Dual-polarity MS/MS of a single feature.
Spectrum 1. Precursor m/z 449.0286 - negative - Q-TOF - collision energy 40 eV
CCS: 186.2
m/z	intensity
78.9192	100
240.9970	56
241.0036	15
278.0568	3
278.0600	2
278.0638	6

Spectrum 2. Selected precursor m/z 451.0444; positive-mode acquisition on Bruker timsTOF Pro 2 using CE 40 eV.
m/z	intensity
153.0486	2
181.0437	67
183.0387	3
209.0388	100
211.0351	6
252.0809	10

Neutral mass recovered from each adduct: 450.0359 from 449.0286 as [M-H]-, 450.0371 from 451.0444 as [M+H]+.
1. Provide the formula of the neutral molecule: C18H19BrN4O3S
2. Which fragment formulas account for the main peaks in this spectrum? from the [M-H]- precursor, 78.9192 Br-
3. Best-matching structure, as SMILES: C1(=O)CCCN1c1nc(CC(=O)N(C)CC(=O)Nc2ccccc2Br)cs1
4. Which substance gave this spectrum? N-(2-bromophenyl)-2-{N-methyl-2-[2-(2-oxopyrrolidin-1-yl)-1,3-thiazol-4-yl]acetamido}acetamide
